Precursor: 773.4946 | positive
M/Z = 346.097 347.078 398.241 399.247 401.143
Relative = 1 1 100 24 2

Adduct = [2M+Na]+
Formula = C21H33N3O3
Instrument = Bruker timsTOF Pro 2
Collision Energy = stepped 20/40/60 eV
Ccs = 276.9
